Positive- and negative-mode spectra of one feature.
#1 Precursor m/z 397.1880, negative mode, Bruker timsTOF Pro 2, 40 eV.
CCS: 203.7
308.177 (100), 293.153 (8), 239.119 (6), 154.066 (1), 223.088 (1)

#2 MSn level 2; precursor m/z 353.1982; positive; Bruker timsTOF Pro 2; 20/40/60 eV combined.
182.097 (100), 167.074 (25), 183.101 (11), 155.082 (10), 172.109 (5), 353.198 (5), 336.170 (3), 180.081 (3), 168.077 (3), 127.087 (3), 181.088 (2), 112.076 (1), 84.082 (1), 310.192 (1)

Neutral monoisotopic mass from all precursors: 352.1898 from 397.1880 as [M+HCOO]-, 352.1909 from 353.1982 as [M+H]+.
{"formula": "C20H24N4O2", "fragments": "from the [M+HCOO]- precursor, 308.177 C19H22N3O-, 239.119 C15H15N2O-", "smiles": "c1(-c2ccc(C(C)NC(=O)C3CCCN(C(N)=O)C3)cc2)cccnc1"}
